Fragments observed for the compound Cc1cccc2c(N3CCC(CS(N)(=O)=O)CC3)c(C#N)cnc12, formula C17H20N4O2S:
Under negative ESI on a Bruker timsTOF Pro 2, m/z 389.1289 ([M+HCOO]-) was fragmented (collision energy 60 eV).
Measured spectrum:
{"peaks": [[79.9800, 100], [182.0729, 29], [195.0786, 8]]}
